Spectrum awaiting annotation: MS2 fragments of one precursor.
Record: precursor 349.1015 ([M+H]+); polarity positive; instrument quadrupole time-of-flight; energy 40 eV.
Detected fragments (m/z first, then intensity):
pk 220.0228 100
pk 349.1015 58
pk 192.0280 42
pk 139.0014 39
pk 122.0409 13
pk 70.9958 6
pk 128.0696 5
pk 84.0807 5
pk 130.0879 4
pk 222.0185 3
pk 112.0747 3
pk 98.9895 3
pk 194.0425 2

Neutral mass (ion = [M+H]+): 349.1015 - 1.0073 = 348.0942 Da.
Exam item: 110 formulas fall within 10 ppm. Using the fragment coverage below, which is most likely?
C17H17FN2O3S -0.5 ppm, 97%
C8H19F2N6O3PS -0.8 ppm, 98%
C10H17N6O6P -1.4 ppm, 87%
C11H17ClN6O5 -1.9 ppm, 87%
C11H18FN6O2PS +2.5 ppm, 98%
Coverage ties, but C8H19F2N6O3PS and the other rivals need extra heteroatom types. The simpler C17H17FN2O3S is right (-0.5 ppm; RDBE 10).
Sub-formulas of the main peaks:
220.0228 C11H7FNOS+, loss of C6H11NO2
192.0280 C10H7FNS+, loss of C7H11NO3
130.0879 C6H12NO2+, loss of C11H6FNOS
128.0696 C6H10NO2+, loss of C11H8FNOS
84.0807 C5H10N+, loss of C12H8FNO3S; tetrahydropyridinium (piperidine type)
Formula C17H17FN2O3S - structure Cc1nc(-c2ccc(F)cc2)sc1C(=O)N1CCCC(C(=O)O)C1.
